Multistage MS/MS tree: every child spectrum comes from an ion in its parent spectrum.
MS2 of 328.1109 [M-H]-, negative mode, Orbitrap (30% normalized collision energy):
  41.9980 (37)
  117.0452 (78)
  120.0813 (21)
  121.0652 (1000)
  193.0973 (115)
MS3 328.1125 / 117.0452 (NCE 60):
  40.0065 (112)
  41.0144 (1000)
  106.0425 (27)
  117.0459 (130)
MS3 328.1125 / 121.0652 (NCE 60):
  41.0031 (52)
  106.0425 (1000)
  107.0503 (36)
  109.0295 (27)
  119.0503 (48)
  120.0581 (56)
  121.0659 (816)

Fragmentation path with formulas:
C17H18N3O2S-, minus C9H9N3OS gives C8H9O-
1. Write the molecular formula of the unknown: C17H19N3O2S
2. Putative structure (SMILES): Cc1ccc(C)c(OCC(=O)NNC(=S)Nc2ccccc2)c1
